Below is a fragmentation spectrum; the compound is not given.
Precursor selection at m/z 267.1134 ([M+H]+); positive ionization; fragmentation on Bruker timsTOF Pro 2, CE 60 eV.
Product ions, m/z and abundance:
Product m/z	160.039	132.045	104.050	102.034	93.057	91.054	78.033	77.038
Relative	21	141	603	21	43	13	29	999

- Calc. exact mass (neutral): 266.1055
- Proposed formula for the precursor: C16H15N2O2+
- Key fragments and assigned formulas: 132.045 C8H6NO+, 104.050 C7H6N+, 93.057 C6H7N+, 77.038 C6H5+
- State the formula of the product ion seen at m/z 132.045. C8H6NO+
- If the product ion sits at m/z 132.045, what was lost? C8H9NO
- Any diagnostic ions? 77.038 = phenyl
- Empirical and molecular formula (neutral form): C16H14N2O2
- How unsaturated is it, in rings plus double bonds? 11
- Groups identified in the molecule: amide; aniline nitrogen; benzene ring; furan
- Candidate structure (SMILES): Cc1cccc(NC(=O)c2oc3ccccc3c2N)c1
